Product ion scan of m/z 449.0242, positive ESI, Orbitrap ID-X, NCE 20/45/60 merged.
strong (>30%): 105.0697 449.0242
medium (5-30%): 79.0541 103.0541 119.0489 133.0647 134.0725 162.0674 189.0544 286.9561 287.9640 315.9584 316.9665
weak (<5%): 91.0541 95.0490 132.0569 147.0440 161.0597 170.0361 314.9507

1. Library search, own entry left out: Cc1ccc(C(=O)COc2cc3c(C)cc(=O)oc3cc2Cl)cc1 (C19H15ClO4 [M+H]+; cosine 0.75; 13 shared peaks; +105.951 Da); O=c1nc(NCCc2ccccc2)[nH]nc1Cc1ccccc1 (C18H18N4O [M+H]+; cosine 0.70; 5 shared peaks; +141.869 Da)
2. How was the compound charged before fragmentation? [M+H]+
3. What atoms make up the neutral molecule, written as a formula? C20H17IO4
4. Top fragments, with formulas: 287.9640 C10H9IO2+; 119.0489 C8H7O+; 105.0697 C8H9+
5. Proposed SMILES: Cc1ccc(C(=O)COc2ccc3c(C)c(C)c(=O)oc3c2I)cc1
